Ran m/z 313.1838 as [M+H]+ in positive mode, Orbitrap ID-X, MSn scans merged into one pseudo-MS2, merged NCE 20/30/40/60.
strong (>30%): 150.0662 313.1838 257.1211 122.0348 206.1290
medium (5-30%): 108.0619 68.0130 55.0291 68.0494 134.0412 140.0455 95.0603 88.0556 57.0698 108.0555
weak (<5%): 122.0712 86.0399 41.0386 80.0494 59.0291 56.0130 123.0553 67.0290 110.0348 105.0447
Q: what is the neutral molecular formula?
C15H22F2N4O
What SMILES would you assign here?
CCC(C)n1ncc(NC(=O)N2CCC(F)(F)C2)c1C1CC1
